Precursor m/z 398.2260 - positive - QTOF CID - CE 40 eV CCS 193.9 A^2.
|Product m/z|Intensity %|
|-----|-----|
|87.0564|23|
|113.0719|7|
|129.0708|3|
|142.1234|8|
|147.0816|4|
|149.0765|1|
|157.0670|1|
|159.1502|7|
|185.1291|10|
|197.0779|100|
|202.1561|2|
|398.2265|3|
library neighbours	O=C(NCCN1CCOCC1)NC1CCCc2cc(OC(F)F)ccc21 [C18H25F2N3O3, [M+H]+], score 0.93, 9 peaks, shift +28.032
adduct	[M+H]+
candidate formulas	C15H33ClFN7S (-0.9 ppm), C20H29F2N3O3 (+2.6 ppm), C23H28FN3O2 (+5.5 ppm); 56 CHNOPSFCl formulas within 10 ppm
formula	C20H29F2N3O3
fragments	197.0779 C11H11F2O+; 185.1291 C9H17N2O2+; 159.1502 C8H19N2O+; 142.1234 C8H16NO+; 87.0564 C3H7N2O+
groups	tertiary amine, urea, benzene ring, morpholine
smiles	CC1(C)COCCN1CCNC(=O)NC1CCCc2cc(OC(F)F)ccc21
